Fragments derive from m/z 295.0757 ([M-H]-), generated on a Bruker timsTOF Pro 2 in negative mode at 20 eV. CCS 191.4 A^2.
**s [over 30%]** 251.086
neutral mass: 296.0831
precursor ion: C13H15N2O4S-
fragments: 251.086 C12H15N2O2S-
neutral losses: CO2 (carbon dioxide) to 251.086
formula: C13H16N2O4S
rdbe: 7
groups: carboxylic acid, amide, lactam, thiophene
smiles: c1(C(=O)NC2CCN(C(C)C)C2=O)ccc(C(=O)O)s1
